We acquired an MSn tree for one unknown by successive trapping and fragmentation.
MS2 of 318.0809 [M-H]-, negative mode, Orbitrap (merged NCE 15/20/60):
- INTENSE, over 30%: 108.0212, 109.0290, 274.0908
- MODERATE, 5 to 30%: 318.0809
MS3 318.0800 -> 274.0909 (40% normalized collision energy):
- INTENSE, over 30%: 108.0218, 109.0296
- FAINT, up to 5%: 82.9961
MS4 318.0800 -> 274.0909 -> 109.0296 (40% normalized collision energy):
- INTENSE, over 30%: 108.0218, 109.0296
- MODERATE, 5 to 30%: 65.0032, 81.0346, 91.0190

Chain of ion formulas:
C16H16NO4S- -(CO2)-> C15H16NO2S- -(C9H11NS)-> C6H5O2-
{"formula": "C16H17NO4S", "smiles": "CN(CC1COc2ccccc2O1)C(C(=O)O)c1ccsc1"}
